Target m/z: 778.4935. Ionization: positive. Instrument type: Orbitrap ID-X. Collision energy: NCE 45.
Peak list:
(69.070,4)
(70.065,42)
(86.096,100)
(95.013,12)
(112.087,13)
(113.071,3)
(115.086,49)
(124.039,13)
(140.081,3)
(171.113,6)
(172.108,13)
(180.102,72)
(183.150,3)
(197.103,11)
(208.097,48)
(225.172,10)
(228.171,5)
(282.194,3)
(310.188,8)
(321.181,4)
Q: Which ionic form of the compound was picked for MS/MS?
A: [M+H]+
Q: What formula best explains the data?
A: C36H63N11O8
Q: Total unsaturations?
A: 11
Q: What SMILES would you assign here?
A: C(CC(C)C)(NC(=O)C(CCCN=C(N)N)NC(=O)CNC(=O)C(NC(=O)C(CC(C)C)NC(=O)c1ccco1)C(C)CC)C(=O)NC(CCCN)C(N)=O
Q: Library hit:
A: 2-furoyl-LIGRLO-amide
